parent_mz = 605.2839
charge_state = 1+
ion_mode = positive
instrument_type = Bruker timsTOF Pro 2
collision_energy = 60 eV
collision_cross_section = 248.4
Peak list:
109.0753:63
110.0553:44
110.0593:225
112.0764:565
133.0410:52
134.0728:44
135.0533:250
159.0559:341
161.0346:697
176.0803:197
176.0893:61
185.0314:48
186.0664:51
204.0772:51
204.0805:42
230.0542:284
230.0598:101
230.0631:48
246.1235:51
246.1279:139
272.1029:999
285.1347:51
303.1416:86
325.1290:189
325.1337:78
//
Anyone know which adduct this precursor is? [2M+H]+. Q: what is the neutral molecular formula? C15H18N4O3. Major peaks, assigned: 134.0728 C7H8N3+; 133.0410 C7H5N2O+; 112.0764 C6H10NO+. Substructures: amide, urea, benzene ring. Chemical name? N-{3-[(methylcarbamoyl)amino]phenyl}-3-(propan-2-yl)-1,2-oxazole-5-carboxamide. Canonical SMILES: CNC(=O)Nc1cccc(NC(=O)c2cc(C(C)C)no2)c1.
